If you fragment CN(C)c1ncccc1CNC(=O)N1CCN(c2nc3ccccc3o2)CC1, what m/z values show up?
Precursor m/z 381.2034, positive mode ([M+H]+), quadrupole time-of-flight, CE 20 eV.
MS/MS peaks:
strong (>30%): 178.0981 204.1141 381.2047
medium (5-30%): 123.0924 135.0922
weak (<5%): 259.1200
